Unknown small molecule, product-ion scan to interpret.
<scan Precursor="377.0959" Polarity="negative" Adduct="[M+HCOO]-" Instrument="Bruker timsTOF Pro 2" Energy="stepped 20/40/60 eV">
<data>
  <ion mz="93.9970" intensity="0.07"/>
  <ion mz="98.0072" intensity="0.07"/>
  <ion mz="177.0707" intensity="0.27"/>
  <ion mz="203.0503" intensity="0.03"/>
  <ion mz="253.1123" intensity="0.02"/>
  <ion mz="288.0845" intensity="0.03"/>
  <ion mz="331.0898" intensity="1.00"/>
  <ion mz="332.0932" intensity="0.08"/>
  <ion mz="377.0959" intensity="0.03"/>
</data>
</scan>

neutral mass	332.0977
precursor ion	C13H21N4O5S2-
fragments	331.0898 C12H19N4O3S2-; 203.0503 C7H11N2O3S-; 177.0707 C6H13N2O2S-; 98.0072 C4H4NS-; 93.9970 CH4NO2S-
neutral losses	CH2O2 (formic acid from the adduct) to 331.0898
formula	C12H20N4O3S2
rdbe	5
groups	sulfonamide; urea; piperidine; thiazole
smiles	Cc1csc(CNC(=O)NC2CCCN(S(C)(=O)=O)C2)n1
